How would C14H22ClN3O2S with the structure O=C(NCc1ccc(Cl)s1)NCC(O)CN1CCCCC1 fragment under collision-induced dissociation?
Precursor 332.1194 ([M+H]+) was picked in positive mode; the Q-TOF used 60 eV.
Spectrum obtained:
78.9407:35 87.0000:61 94.9956:37[C5H3S+] 96.0814:162[C6H10N+] 98.0969:414[C6H12N+] 111.1046:38[C7H13N+] 112.1123:60[C7H14N+] 124.1127:238[C8H14N+] 130.9724:999[C5H4ClS+] 138.0015:53[C6H4NOS+] 142.1230:79[C8H16NO+]
